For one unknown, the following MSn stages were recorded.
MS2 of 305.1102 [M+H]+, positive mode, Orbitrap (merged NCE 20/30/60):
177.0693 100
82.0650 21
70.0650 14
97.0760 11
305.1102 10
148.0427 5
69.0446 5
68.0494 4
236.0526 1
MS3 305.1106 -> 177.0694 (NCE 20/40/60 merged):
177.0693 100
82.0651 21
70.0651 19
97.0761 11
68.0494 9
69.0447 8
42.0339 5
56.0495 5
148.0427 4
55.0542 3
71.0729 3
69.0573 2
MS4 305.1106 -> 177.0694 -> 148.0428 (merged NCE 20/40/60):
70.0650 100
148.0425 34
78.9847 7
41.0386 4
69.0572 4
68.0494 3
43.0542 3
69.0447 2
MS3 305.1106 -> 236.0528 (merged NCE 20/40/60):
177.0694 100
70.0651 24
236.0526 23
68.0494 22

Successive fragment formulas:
C11H21N4O2S2+ -(C5H8N2S)-> C6H13N2O2S+ -(CH3N)-> C5H10NO2S+
Neutral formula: C11H20N4O2S2. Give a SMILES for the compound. CC(C)c1nsc(CN2CCC(NS(C)(=O)=O)C2)n1.
